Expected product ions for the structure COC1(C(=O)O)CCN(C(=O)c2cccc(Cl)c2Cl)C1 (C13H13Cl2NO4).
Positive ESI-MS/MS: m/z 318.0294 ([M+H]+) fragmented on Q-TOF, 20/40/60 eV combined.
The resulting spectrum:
High [>30%]: 144.961 172.957. Mid [5-30%]: 100.076 108.984 272.024 318.029.
